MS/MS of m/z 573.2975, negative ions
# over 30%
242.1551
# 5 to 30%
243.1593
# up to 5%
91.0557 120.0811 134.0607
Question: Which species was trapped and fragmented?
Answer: [2M-H]-
Question: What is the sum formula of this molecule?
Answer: C17H21NO3
Question: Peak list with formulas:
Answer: 242.1551 C16H20NO-, 91.0557 C7H7-
Question: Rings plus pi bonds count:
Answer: 8
Question: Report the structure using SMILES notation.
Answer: C=C1CCC(CNC(=O)c2cccc(CC(=O)O)c2)CC1
Question: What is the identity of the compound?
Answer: 2-(3-{[(4-methylidenecyclohexyl)methyl]carbamoyl}phenyl)acetic acid
Question: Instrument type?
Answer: Bruker timsTOF Pro 2
Question: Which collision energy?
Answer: 60 eV
Question: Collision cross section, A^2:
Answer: 235.3
